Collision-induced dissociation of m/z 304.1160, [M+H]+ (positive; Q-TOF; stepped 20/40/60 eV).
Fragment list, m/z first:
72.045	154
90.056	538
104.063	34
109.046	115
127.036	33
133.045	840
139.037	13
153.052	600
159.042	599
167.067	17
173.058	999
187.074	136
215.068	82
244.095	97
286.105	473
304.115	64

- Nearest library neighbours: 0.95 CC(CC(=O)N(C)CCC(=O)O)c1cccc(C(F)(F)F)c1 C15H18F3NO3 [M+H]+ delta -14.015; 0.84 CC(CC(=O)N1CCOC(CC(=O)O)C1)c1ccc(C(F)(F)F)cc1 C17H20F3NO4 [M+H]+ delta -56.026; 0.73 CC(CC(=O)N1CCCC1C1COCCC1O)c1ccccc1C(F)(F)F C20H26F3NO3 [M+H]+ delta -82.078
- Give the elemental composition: C14H16F3NO3
- Give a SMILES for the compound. CC(CC(=O)NCCC(=O)O)c1ccc(C(F)(F)F)cc1
